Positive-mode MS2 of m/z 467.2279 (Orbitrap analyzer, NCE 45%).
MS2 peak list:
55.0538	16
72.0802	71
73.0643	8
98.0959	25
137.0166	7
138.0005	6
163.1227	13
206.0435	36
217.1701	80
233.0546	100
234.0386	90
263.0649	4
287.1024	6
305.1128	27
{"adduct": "[M+H]+", "fragments": "305.1128 C16H18FN2OS+; 234.0386 C12H9FNOS+; 233.0546 C12H10FN2S+; 217.1701 C14H21N2+; 206.0435 C11H9FNS+; 98.0959 C6H12N+; 72.0802 C4H10N+; 55.0538 C4H7+", "formula": "C26H31FN4OS", "smiles": "O=C(Cc1csc(Cc2ccc(F)cc2)n1)NCCCCN1CCN(c2ccccc2)CC1"}
